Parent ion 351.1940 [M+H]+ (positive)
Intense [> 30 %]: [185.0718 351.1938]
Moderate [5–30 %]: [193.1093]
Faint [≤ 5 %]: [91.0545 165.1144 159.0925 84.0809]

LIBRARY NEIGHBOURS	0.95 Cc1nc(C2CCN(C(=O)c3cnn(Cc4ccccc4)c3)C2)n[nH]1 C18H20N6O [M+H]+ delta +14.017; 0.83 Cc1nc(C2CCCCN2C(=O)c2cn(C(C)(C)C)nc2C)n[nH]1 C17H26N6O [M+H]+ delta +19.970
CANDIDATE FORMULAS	C16H31FN2OS2 (+1.5 ppm), C21H25F3O (+2.8 ppm), C19H22N6O (+3.5 ppm), C18H32ClFOS (+5.9 ppm), C20H27FO4 (-7.5 ppm); 40 CHNOPSFCl formulas within 10 ppm
FORMULA	C19H22N6O
SMILES	Cc1nc(C2CCCCN2C(=O)c2cnn(Cc3ccccc3)c2)n[nH]1
INSTRUMENT	Bruker timsTOF Pro 2
COLLISION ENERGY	20 eV
CCS	189.1
